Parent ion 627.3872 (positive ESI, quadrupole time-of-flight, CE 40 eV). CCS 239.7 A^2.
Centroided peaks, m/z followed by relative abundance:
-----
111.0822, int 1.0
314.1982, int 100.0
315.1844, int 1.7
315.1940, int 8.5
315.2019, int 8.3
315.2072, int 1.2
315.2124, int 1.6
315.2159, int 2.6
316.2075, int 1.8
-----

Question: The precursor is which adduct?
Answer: [2M+H]+
Question: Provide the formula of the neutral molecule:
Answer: C17H23N5O
Question: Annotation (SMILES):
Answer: Cc1n[nH]c(C)c1CC(=O)N1CCCN(c2ccncc2)CC1
Question: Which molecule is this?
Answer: 2-(3,5-dimethyl-1H-pyrazol-4-yl)-1-[4-(pyridin-4-yl)-1,4-diazepan-1-yl]ethan-1-one
